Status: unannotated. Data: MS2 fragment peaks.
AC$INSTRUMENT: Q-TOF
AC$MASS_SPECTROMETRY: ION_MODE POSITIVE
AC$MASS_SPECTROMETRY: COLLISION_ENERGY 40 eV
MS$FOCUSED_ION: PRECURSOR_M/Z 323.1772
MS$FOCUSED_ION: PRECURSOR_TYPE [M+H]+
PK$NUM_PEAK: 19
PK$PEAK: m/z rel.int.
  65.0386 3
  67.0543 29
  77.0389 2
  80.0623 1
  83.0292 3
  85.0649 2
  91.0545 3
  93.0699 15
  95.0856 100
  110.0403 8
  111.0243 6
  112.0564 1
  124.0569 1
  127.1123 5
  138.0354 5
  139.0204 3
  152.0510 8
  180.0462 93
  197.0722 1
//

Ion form [M+H]+; neutral M computed as 323.1772 - 1.0073 = 322.1699.
Formula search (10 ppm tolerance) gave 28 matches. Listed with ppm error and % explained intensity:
C10H23FN8OS -0.1 ppm, 96%
C17H23FN2O3 +2.0 ppm, 100%
C20H22N2O2 +5.6 ppm, 94%
Fragment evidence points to C17H23FN2O3; deviation +2.0 ppm, 7 rings plus double bonds.
Major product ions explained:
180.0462 C9H7FNO2+, loss of C8H17NO
152.0510 C8H7FNO+, loss of C9H17NO2
127.1123 C8H15O+, loss of C9H9FN2O2
110.0403 C6H5FN+, loss of C11H19NO3
95.0856 C7H11+, loss of C10H13FN2O3
93.0699 C7H9+, loss of C10H15FN2O3
67.0543 C5H7+, loss of C12H17FN2O3
Output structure COC1(C)CC(NC(=O)c2cc(NC(C)=O)ccc2F)C1(C)C, formula C17H23FN2O3.
